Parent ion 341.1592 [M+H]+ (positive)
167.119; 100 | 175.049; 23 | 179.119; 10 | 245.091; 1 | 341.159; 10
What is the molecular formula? C16H19F3N4O. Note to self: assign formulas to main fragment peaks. 179.119 C10H15N2O+, 175.049 C7H6F3N2+, 167.119 C9H15N2O+. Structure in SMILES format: CCn1nccc1C1OCCC1CNc1cc(C(F)(F)F)ccn1. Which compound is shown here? N-{[(2R,3S)-2-(1-ethyl-1H-pyrazol-5-yl)oxolan-3-yl]methyl}-4-(trifluoromethyl)pyridin-2-amine. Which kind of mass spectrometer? Bruker timsTOF Pro 2. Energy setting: 20 eV. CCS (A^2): 174.7.
